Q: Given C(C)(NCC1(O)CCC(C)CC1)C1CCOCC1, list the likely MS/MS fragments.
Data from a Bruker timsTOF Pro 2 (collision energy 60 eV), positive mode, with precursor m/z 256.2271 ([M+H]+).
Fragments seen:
65.0386 16 C5H5+
67.0544 100 C5H7+
69.0698 20 C5H9+
77.0389 19 C6H5+
79.0544 50 C6H7+
81.0699 57 C6H9+
83.0862 5 C6H11+
91.0544 13 C7H7+
93.0696 16 C7H9+
95.0860 21 C7H11+
107.0849 6 C8H11+
109.1020 32 C8H13+
